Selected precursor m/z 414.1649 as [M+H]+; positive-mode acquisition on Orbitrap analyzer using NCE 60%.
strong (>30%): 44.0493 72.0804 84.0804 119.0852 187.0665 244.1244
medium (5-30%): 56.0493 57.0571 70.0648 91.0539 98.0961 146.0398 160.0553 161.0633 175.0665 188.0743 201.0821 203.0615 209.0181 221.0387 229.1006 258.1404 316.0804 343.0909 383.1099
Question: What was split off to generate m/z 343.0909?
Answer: C4H9N
Question: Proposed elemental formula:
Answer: C22H24FN3O2S
Question: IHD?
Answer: 12
Question: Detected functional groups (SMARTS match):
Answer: tertiary amine; aniline nitrogen; benzene ring; pyridine; piperazine; aryl fluoride
Question: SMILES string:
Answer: Fc1ccc2ncc(S(=O)(=O)c3ccc(C)cc3)c(N3CCN(CC)CC3)c2c1
